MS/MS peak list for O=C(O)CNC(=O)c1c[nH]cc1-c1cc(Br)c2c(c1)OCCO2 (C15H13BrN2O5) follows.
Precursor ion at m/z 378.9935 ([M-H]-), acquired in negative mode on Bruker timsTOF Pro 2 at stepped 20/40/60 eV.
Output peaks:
100.005 100, 277.982 34, 249.949 34, 78.920 27, 378.996 15, 74.025 12, 247.971 5
Collision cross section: 179.7
